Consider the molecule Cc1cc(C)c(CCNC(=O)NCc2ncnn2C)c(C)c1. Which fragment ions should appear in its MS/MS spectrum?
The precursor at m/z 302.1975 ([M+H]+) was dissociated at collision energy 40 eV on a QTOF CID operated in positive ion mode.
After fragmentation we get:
mass/charge: 84.056,96.056,105.071,113.083,119.086,139.062,145.102,147.118
Height: 77,100,2,59,5,18,4,38
assignment: C3H6N3+,C4H6N3+,C8H9+,C4H9N4+,C9H11+,C5H7N4O+,C11H13+,C11H15+
